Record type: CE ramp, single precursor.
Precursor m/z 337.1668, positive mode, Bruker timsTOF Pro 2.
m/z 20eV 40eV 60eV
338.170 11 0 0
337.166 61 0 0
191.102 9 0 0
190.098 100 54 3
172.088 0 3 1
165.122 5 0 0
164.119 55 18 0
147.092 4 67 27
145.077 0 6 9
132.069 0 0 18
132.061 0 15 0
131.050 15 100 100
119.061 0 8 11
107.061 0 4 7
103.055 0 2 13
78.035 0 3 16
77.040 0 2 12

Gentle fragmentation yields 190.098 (C10H12N3O+) as the main ion, while stronger fragmentation makes 131.050 (C9H7O+) the main ion.
Adduct	[M+H]+
Formula	C19H20N4O2
Smiles	O=C(NCc1cc2ccccc2o1)NC1CCN(c2ccccn2)C1
